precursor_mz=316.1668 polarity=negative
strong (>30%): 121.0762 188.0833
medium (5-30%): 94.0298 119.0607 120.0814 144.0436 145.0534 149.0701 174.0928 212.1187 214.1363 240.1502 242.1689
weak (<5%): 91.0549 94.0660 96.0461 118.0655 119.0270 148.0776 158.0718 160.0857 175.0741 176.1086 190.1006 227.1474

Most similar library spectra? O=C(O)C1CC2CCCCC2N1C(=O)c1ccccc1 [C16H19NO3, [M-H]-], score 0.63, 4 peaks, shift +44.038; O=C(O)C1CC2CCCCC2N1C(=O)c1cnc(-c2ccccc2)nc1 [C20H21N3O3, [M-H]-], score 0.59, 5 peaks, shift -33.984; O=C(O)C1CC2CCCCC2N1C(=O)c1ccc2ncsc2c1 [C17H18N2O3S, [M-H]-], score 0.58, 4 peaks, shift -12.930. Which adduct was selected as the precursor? [M-H]-. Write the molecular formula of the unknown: C17H23N3O3. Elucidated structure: C(=O)(O)C1CC2CCCCC2N1C(=O)c1cc(C)nnc1CC. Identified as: 1-(3-ethyl-6-methylpyridazine-4-carbonyl)-octahydro-1H-indole-2-carboxylic acid. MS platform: Bruker timsTOF Pro 2. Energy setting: 60 eV. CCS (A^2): 177.4.
